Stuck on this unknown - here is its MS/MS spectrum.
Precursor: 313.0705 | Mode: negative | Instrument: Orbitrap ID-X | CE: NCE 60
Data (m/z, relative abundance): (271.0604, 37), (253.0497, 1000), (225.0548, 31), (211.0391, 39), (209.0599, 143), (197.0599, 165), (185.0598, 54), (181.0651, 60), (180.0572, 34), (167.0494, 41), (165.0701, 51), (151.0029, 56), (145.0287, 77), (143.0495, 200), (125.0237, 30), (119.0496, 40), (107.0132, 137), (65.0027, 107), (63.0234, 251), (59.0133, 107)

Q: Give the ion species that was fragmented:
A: [M-H]-
Q: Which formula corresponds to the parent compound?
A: C17H14O6
Q: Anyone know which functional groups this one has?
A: ester, ketone, phenol, benzene ring
Q: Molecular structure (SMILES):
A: CC(=O)OC1C(=O)c2c(O)cc(O)cc2OC1c1ccccc1
